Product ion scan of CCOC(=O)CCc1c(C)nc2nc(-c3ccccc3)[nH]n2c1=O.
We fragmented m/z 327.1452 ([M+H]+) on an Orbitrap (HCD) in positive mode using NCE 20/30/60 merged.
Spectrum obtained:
strong (>30%): 239.093 [C13H11N4O+] 281.103 [C15H13N4O2+]
medium (5-30%): 185.082 [C10H9N4+] 211.087 253.108 [C14H13N4O+] 327.145 [C17H19N4O3+]
weak (<5%): 53.038 [C4H5+] 110.060 187.061 [C9H7N4O+]
